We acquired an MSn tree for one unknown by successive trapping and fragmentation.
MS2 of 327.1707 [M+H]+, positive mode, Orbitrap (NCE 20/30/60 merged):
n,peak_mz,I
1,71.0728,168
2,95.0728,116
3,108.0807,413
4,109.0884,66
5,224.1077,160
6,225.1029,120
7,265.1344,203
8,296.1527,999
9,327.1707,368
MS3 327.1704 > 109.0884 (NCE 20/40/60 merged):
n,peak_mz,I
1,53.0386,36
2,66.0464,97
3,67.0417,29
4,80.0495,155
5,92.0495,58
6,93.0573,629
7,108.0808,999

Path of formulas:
C19H23N2O3+ -(C12H12NO3)-> C7H11N+
1. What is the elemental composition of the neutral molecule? C19H22N2O3
2. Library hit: Humantenmine
3. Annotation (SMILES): CCC1=NC2CC3(C(=O)N(OC)c4ccccc43)C3CC1C2CO3
4. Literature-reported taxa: Gelsemium elegans, Gelsemium sempervirens
